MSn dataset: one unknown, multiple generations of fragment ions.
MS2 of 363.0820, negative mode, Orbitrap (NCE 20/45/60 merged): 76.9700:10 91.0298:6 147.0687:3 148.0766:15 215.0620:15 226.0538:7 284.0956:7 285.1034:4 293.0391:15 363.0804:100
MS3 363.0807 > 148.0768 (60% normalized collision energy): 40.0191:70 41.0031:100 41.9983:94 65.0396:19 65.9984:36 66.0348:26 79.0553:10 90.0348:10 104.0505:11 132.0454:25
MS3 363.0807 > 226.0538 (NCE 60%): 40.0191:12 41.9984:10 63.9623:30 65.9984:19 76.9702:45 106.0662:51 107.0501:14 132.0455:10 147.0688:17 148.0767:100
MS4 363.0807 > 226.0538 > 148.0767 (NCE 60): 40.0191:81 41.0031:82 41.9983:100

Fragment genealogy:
C17H16FN2O4S- -(C8H6FNO3S)-> C9H10NO-
C17H16FN2O4S- -(C7H4FNO)-> C10H12NO3S- -(CH2O2S)-> C9H10NO-
1. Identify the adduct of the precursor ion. [M-H]-
2. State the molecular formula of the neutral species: C17H17FN2O4S
3. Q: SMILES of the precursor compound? O=C1N(c2ccc(F)cc2)c2ccc(NS(C)(=O)=O)cc2OC1(C)C
